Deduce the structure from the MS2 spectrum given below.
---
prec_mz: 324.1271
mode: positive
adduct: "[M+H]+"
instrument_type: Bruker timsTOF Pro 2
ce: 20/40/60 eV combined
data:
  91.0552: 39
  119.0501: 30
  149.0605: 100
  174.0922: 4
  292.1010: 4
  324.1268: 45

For [M+H]+ the neutral molecule weighs 324.1271 - 1.0073 = 323.1198.
Mass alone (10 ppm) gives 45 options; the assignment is C16H21NO4S, error +2.1 ppm, RDBE 7.
How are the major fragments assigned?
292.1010 C15H18NO3S+, loss of methanol (CH4O)
174.0922 C11H12NO+, loss of C5H10O3S
149.0605 C9H9O2+, loss of C7H13NO2S
119.0501 C8H7O+, loss of C8H15NO3S
91.0552 C7H7+, loss of C9H15NO4S; benzyl/tropylium
Matched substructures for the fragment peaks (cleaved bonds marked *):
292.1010 *C(=O)c1ccccc1CN(C1CC1)C1CCS(=O)(=O)C1
174.0922 *C(=O)c1ccccc1CN(*)C1CC1
149.0605 *Cc1ccccc1C(=O)OC
119.0501 *Cc1ccccc1C(*)=O
With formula C16H21NO4S, the structure that explains the spectrum is COC(=O)c1ccccc1CN(C1CC1)C1CCS(=O)(=O)C1.
